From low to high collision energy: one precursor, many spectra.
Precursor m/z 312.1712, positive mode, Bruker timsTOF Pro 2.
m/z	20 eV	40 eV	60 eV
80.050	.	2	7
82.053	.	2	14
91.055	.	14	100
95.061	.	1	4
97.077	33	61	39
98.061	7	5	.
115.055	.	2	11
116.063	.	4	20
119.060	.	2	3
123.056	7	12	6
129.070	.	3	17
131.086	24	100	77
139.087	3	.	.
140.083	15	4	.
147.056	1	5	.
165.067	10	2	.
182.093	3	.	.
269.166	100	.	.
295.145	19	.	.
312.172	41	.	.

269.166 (C17H21N2O+) is most intense at low collision energy but is overtaken by 91.055 (C7H7+) at high collision energy.
- Adduct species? [M+H]+
- What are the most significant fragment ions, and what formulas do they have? 295.145 C18H19N2O2+; 269.166 C17H21N2O+; 140.083 C6H10N3O+; 131.086 C10H11+; 129.070 C10H9+; 123.056 C6H7N2O+; 116.063 C9H8+; 115.055 C9H7+
- Give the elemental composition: C18H21N3O2
- Report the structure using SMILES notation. Cn1cc(NC(=O)CC2CCCc3ccccc32)cc1C(N)=O
